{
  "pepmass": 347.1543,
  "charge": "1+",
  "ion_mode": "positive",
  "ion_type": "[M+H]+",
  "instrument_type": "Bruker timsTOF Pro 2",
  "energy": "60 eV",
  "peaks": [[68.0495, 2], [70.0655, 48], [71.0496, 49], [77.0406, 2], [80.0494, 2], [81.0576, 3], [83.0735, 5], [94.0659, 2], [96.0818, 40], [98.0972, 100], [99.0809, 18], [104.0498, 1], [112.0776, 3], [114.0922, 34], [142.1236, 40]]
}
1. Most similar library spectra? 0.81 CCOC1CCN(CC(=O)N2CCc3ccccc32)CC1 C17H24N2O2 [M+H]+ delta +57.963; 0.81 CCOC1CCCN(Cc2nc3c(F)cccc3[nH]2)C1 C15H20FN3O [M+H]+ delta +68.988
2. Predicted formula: C17H22N4O2S
3. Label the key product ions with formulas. 142.1236 C8H16NO+; 114.0922 C6H12NO+; 99.0809 C6H11O+; 98.0972 C6H12N+; 96.0818 C6H10N+; 83.0735 C5H9N+; 71.0496 C4H7O+; 70.0655 C4H8N+
4. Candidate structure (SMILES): CCOC1CCN(Cc2nnc(C(=O)Nc3ccccc3)s2)CC1
